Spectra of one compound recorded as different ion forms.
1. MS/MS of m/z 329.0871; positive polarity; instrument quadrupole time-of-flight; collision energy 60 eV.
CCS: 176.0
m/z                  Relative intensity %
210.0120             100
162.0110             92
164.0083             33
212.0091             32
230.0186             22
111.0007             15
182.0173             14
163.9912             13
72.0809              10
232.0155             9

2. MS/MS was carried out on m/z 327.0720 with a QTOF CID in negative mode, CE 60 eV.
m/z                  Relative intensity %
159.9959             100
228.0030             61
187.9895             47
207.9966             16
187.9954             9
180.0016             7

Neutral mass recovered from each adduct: 328.0798 from 329.0871 as [M+H]+, 328.0793 from 327.0720 as [M-H]-.
FORMULA: C15H15ClF2N2O2
FRAGMENTS: from the [M-H]- precursor, 228.0030 C10H5ClF2NO-; 207.9966 C10H4ClFNO-; 187.9895 C10H3ClNO-; 180.0016 C9H4ClFN-; 159.9959 C9H3ClN-
SMILES: CC(C)NC(=O)COc1cc(C(F)F)nc2ccc(Cl)cc12
